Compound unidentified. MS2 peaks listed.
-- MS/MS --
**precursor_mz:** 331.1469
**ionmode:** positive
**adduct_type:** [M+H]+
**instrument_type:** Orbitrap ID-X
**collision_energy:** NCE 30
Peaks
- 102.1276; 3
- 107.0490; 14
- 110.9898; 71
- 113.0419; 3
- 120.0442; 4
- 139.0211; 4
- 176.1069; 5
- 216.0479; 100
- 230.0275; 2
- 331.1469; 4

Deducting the [M+H]+ adduct from the precursor gives 331.1469 - 1.0073 = 330.1396 Da.
Note: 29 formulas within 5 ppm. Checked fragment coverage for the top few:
C10H18N8O5 -1.2 ppm, 60%
C18H22N2O2S -1.7 ppm, 100%
C11H19FN8OS +2.9 ppm, 99%
Taking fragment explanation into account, C18H22N2O2S ranks highest (-1.7 ppm; RDBE 9).
Here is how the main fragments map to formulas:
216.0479 C12H10NOS+, loss of C6H13NO
176.1069 C11H14NO+, loss of C7H9NOS
120.0442 C7H6NO+, loss of C11H17NOS
110.9898 C5H3OS+, loss of C13H20N2O
Here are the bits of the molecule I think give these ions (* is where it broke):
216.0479 *Cc1ccc(NC(=O)c2cccs2)cc1
120.0442 *C(=O)Nc1ccc(*)cc1
110.9898 *C(=O)c1cccs1
Assigned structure CC1CN(Cc2ccc(NC(=O)c3cccs3)cc2)CC(C)O1; molecular formula C18H22N2O2S.
